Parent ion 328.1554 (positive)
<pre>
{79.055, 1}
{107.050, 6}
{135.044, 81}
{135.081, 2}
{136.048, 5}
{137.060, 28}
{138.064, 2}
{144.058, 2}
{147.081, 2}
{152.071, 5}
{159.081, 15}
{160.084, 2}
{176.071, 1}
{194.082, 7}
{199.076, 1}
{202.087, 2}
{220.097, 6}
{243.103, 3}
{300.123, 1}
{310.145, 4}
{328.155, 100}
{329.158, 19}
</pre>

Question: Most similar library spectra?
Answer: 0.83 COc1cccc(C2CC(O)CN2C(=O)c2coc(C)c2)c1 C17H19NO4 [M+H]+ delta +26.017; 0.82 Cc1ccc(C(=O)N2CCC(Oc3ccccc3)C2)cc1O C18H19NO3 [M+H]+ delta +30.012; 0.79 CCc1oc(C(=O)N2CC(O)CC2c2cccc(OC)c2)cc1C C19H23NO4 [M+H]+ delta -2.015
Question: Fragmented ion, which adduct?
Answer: [M+H]+
Question: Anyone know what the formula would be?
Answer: C19H21NO4
Question: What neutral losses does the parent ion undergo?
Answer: H2O (water) to 310.145
Question: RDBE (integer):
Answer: 10
Question: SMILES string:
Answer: COc1cccc(C2CC(O)CN2C(=O)c2ccoc2C2CC2)c1
Question: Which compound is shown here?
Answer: 1-(2-cyclopropylfuran-3-carbonyl)-5-(3-methoxyphenyl)pyrrolidin-3-ol
Question: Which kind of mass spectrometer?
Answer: Bruker timsTOF Pro 2
Question: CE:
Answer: 20 eV
Question: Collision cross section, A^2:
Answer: 177.6
